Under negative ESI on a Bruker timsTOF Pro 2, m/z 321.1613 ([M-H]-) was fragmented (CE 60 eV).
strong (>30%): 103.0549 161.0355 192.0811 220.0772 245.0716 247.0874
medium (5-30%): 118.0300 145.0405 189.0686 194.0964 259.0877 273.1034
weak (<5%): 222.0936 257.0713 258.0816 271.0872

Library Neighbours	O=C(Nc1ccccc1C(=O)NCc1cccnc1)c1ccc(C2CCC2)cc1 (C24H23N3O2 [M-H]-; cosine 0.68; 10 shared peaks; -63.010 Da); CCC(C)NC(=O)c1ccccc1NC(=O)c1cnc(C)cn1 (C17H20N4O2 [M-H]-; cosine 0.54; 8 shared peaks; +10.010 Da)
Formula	C20H22N2O2
Smiles	CCNC(=O)c1ccccc1NC(=O)c1ccc(C2CCC2)cc1
Name	4-cyclobutyl-N-[2-(ethylcarbamoyl)phenyl]benzamide
